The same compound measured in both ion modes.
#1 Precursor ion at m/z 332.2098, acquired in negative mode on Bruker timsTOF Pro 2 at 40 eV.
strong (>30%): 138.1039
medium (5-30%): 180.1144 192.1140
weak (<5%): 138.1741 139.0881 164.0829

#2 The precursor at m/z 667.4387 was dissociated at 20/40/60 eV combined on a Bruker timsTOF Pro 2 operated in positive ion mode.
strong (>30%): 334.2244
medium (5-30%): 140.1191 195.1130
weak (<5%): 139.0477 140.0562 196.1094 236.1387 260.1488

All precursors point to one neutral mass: 333.2171 from 332.2098 as [M-H]-, 333.2157 from 667.4387 as [2M+H]+.
{"formula": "C17H27N5O2", "fragments": "from the [2M+H]+ precursor, 334.2244 C17H28N5O2+, 195.1130 C10H15N2O2+, 140.1191 C7H14N3+", "smiles": "CC(C)(C)c1cc(NC(=O)CCCc2nc(C(C)(C)C)no2)[nH]n1", "name": "4-(3-tert-butyl-1,2,4-oxadiazol-5-yl)-N-(3-tert-butyl-1H-pyrazol-5-yl)butanamide"}
